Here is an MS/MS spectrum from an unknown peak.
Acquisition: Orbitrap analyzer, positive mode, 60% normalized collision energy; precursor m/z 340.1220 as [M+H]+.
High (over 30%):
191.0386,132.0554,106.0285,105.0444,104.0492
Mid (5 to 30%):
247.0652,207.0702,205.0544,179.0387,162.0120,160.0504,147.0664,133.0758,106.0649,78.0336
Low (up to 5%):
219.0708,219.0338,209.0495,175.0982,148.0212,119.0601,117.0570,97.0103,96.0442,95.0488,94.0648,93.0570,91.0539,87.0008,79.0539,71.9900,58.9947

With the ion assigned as [M+H]+, the free molecule has mass 340.1220 - 1.0073 = 339.1147.
Mass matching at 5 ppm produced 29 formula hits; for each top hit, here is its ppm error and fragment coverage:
C15H19FN3O3P -0.2 ppm, 90%
C16H19ClFN3O2 -0.8 ppm, 93%
C14H15F2N5O3 +1.3 ppm, 97%
C17H17N5OS -1.9 ppm, 100%
Alternative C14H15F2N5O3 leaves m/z 71.9900 unexplained; C17H17N5OS annotates it as C2H2NS+.
Scoring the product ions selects C17H17N5OS (mass error -1.9 ppm, RDBE 12).
The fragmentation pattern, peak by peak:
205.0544 C9H9N4S+, loss of C8H9NO
191.0386 C8H7N4S+, loss of C9H11NO
179.0387 C7H7N4S+, loss of C10H11NO
162.0120 C7H4N3S+, loss of C10H14N2O
106.0649 C7H8N+, loss of C10H10N4OS
104.0492 C7H6N+, loss of C10H12N4OS
78.0336 C5H4N+, loss of C12H14N4OS
Matched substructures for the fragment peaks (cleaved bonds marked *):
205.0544 *Sc1nnc(-c2cccnc2)n1CC
179.0387 *Sc1nnc(-c2cccnc2)n1*
78.0336 *c1cccnc1
Conclusion: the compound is CCn1c(SCC(=O)Nc2ccccc2)nnc1-c1cccnc1, formula C17H17N5OS.
